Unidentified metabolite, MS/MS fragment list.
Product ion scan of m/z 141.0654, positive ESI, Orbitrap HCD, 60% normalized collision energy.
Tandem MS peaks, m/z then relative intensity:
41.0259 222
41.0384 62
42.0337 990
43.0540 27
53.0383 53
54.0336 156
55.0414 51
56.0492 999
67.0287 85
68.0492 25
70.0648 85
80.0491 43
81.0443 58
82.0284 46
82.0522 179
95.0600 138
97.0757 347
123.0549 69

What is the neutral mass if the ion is [M+H]+? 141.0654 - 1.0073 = 140.0581 Da.
Got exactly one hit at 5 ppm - C6H8N2O2, -3.2 ppm error, RDBE 4.
Here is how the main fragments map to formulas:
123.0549 C6H7N2O+, loss of water (H2O)
97.0757 C5H9N2+, loss of carbon dioxide (CO2)
95.0600 C5H7N2+, loss of formic acid (or H2O + CO) (CH2O2)
82.0522 C4H6N2+, loss of C2H3O2
81.0443 C4H5N2+, loss of C2H4O2
80.0491 C5H6N+, loss of CH3NO2
67.0287 C3H3N2+, loss of C3H6O2 (methyl acetate or propionic acid)
Parts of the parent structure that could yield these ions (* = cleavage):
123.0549 *C(=O)c1c(C)n[nH]c1C
97.0757 *c1c(C)n[nH]c1C
95.0600 *c1c(C)n[nH]c1C
Confirmed: Cc1n[nH]c(C)c1C(=O)O (C6H8N2O2).
